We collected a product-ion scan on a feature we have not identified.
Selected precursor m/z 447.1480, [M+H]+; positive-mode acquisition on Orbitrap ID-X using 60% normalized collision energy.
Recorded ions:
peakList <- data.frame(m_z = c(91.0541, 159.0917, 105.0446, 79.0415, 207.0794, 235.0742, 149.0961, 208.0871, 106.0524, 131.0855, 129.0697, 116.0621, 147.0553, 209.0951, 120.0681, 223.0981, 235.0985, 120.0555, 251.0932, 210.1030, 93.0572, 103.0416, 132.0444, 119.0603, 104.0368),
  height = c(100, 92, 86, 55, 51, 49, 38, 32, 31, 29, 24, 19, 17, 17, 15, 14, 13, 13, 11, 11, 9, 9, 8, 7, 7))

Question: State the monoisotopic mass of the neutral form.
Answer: 446.1413
Question: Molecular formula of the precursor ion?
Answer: C24H23N4O3S+
Question: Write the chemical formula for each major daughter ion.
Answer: 208.0871 C13H10N3+, 91.0541 C7H7+, 79.0415 C5H5N+
Question: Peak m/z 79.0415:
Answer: C5H5N+
Question: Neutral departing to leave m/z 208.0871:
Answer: C11H13NO3S
Question: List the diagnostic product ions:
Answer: 91.0541 = benzyl/tropylium
Question: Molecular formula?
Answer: C24H22N4O3S
Question: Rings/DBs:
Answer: 16
Question: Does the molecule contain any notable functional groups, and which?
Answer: aniline nitrogen; sulfonamide; benzene ring; pyridine
Question: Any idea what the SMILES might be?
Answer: N(c1ccccc1Cc1nc(-c2cccnc2)no1)S(=O)(=O)c1ccc2c(c1)CCCC2
